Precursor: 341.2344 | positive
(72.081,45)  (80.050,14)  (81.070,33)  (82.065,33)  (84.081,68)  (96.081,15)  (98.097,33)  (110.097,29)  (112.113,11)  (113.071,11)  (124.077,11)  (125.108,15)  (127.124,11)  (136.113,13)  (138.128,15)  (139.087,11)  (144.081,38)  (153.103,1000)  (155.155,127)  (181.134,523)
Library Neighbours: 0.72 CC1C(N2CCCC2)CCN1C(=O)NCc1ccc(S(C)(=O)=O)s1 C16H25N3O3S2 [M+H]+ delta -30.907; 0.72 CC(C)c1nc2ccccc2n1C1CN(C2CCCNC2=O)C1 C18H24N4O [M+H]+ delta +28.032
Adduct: [M+H]+
Formula: C20H28N4O
Fragments: 181.134 C10H17N2O+; 155.155 C9H19N2+; 153.103 C8H13N2O+; 84.081 C5H10N+; 72.081 C4H10N+
Smiles: C1C2CCC(CCN1CC)N2C(=O)NCCc1ccc2[nH]ccc2c1
Name: 3-ethyl-N-[2-(1H-indol-5-yl)ethyl]-3,9-diazabicyclo[4.2.1]nonane-9-carboxamide
Instrument: Bruker timsTOF Pro 2
Collision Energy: 40 eV
Ccs: 173.9
